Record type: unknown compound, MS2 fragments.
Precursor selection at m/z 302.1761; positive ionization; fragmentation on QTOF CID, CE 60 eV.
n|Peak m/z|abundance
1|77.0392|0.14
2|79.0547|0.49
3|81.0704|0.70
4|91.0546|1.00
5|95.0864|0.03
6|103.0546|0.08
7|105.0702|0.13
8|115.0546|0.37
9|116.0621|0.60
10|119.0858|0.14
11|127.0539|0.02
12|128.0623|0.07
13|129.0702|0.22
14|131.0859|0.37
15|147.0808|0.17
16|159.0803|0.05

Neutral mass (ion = [M+H]+): 302.1761 - 1.0073 = 301.1688 Da.
Accurate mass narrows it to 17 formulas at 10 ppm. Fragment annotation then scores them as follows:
C18H23NO3 +3.4 ppm, 95%
C16H20FN5 -4.8 ppm, 91%
C12H24N5O2P +6.8 ppm, 83%
C11H20FN7O2 +8.5 ppm, 83%
Result: C18H23NO3 explains the most MS/MS signal at +3.4 ppm, RDBE 8.
MS2 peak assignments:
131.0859 C10H11+, loss of C8H13NO3
129.0702 C10H9+, loss of C8H15NO3
116.0621 C9H8+, loss of C9H16NO3
115.0546 C9H7+, loss of C9H17NO3
91.0546 C7H7+, loss of C11H17NO3; benzyl/tropylium
81.0704 C6H9+, loss of C12H15NO3
79.0547 C6H7+, loss of C12H17NO3
Assigned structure Cc1cccc(CC(CNC(=O)C2CC=CCC2)C(=O)O)c1; molecular formula C18H23NO3.
